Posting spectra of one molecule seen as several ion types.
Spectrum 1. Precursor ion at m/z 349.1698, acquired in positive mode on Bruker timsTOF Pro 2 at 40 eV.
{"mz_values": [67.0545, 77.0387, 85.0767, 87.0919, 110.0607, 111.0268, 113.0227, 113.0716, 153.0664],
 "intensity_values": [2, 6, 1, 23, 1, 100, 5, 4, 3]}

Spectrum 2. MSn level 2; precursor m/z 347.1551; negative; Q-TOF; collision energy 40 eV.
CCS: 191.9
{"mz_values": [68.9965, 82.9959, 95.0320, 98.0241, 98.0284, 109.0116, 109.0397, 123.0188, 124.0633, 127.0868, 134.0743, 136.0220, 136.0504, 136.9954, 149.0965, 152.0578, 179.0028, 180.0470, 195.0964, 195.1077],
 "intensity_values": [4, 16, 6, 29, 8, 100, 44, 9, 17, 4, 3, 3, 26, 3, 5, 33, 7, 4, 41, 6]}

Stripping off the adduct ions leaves 348.1625 from 349.1698 as [M+H]+; 348.1624 from 347.1551 as [M-H]-.
Formula: C17H24N4O2S
Fragments: from the [M-H]- precursor, 195.0964 C10H15N2S-; 152.0578 C7H8N2O2-; 136.0504 C6H6N3O-; 109.0397 C5H5N2O-; 109.0116 C6H5S-
Smiles: CCc1noc(C)c1NC(=O)N1CCN(C(C)c2ccsc2)CC1
